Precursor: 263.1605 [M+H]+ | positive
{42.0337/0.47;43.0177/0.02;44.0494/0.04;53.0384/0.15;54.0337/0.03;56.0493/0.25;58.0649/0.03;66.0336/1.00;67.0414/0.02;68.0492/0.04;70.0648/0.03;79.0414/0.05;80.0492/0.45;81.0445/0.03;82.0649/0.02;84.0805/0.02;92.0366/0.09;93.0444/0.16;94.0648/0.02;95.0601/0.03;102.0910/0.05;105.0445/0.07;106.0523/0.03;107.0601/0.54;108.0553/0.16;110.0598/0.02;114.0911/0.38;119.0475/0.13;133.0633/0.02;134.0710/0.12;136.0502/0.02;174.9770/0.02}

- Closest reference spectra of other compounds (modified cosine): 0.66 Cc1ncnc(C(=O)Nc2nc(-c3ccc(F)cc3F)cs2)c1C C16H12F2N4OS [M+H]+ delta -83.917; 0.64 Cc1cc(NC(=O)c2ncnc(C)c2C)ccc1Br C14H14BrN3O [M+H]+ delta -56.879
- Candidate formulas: C17H20F2 (-0.3 ppm), C7H18F4N6 (+1.2 ppm), C11H22N2O5 (+1.3 ppm), C12H18N6O (-3.8 ppm), C14H27ClS (+3.9 ppm); 7 CHNOPSFCl formulas within 5 ppm
- what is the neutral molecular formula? C12H18N6O
- MS2 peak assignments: 80.0492 C5H6N+, 66.0336 C4H4N+, 42.0337 C2H4N+
- Compute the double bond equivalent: 7
- Substructure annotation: tertiary amine, morpholine, pyrazole
- Structure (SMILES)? CC1COCCN1Cc1cn(-c2cnn(C)c2)nn1
- Which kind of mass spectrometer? Orbitrap ID-X
- Collision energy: NCE 60%
